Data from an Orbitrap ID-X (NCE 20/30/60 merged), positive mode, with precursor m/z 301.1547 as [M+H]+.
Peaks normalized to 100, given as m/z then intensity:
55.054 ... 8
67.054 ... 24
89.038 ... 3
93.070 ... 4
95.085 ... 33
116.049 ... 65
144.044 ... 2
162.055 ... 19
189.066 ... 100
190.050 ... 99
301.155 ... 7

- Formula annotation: C17H20N2O3
- SMILES: O=C(NC1CCC(CO)CC1)c1coc(-c2ccccc2)n1
